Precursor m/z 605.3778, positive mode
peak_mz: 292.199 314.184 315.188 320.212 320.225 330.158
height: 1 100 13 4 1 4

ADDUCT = [2M+Na]+
NEUTRAL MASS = 291.1947
FORMULA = C16H25N3O2
INSTRUMENT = Bruker timsTOF Pro 2
COLLISION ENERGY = 20/40/60 eV combined
CCS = 237.3
